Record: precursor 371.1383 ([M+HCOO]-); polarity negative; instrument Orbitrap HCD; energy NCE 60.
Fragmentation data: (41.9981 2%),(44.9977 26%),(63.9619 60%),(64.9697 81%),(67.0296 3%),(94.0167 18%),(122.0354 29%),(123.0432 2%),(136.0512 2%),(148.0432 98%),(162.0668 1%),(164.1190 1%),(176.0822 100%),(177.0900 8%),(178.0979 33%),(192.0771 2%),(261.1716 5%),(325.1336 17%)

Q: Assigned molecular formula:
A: C14H22N4O3S
Q: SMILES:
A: O=C(c1cn[nH]c1)N1CCC(S(=O)(=O)N2CCCCC2)CC1
